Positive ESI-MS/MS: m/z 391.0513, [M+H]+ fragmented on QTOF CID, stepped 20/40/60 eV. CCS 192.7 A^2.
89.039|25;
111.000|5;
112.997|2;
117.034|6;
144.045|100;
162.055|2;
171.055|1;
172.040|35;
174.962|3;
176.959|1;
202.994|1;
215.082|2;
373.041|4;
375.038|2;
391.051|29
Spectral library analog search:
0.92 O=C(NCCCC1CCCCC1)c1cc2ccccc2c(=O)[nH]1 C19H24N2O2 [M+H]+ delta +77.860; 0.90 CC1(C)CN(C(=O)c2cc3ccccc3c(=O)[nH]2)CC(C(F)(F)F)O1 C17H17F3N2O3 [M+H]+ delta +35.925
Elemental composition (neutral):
C18H15ClN2O4S
Key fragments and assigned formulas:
172.040 C10H6NO2+, 144.045 C9H6NO+, 111.000 C6H4Cl+
What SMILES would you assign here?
O=C(NCCS(=O)(=O)c1ccc(Cl)cc1)c1cc2ccccc2c(=O)[nH]1
